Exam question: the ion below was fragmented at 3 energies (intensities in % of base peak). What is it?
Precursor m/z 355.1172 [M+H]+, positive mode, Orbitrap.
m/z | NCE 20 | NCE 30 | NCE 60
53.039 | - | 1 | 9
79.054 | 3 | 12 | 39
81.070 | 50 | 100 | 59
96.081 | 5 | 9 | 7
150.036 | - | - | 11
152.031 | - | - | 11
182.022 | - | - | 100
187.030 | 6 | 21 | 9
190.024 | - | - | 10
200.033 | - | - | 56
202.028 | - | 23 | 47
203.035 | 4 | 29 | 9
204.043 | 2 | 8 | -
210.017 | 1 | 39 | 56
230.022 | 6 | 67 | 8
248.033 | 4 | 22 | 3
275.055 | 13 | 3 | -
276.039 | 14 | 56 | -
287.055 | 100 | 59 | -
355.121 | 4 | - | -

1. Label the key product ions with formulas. 287.055 C11H7F4N4O+; 276.039 C13H5F3N3O+; 275.055 C10H7F4N4O+; 81.070 C6H9+; 79.054 C6H7+
2. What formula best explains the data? C16H14F4N4O
3. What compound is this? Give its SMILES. CC1=CCN(C(=O)c2nnn(-c3ccc(F)cc3)c2C(F)(F)F)CC1
